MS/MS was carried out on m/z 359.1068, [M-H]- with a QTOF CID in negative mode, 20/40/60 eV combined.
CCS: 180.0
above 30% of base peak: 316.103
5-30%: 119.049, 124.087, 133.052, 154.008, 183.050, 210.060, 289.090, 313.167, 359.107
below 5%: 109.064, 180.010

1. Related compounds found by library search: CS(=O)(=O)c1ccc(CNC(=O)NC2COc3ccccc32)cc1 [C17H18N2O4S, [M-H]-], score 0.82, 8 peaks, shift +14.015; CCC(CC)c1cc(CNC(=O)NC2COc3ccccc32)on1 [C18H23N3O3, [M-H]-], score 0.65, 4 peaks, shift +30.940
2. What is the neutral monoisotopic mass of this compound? 360.1144
3. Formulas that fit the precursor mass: C18H20N2O4S (-0.8 ppm), C10H18F6N2O5 (+5.8 ppm), C12H20ClF3N4O3 (-9.8 ppm); 107 CHNOPSFCl formulas within 10 ppm
4. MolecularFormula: C18H20N2O4S
5. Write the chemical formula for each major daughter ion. 316.103 C17H18NO3S-, 210.060 C10H12NO2S-, 183.050 C9H11O2S-, 154.008 C7H6O2S-, 119.049 C8H7O-
6. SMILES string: CCS(=O)(=O)c1ccc(CNC(=O)NC2COc3ccccc32)cc1
